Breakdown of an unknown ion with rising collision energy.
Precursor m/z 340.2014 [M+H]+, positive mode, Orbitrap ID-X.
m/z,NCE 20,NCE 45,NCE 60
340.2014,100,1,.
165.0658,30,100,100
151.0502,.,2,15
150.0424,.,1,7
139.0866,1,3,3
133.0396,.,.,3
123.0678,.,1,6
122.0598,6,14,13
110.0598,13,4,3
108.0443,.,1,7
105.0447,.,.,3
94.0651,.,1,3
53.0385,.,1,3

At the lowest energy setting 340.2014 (C20H26N3O2+) is the base peak; at the highest, 165.0658 (C8H9N2O2+) is.
Which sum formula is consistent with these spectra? C20H25N3O2
Elucidated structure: c1cccc(C2CCC(NC(=O)NCc3ccc(OC)nc3)CC2)c1
